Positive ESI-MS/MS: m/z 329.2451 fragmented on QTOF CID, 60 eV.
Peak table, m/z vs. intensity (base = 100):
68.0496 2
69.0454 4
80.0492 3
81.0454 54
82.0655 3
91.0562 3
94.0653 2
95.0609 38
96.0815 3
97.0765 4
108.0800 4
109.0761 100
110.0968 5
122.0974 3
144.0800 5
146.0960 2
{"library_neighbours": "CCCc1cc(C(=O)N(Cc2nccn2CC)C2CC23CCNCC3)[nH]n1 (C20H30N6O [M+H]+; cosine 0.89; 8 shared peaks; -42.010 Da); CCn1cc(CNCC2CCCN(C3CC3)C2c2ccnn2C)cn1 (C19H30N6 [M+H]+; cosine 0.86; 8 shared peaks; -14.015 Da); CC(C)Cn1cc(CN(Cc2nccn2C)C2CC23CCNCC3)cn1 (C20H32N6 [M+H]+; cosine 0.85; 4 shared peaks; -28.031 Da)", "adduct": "[M+H]+", "neutral_mass": "328.2375", "formula": "C18H28N6", "smiles": "CCn1ccnc1CN(Cc1c[nH]nc1C)C1CC12CCNCC2"}
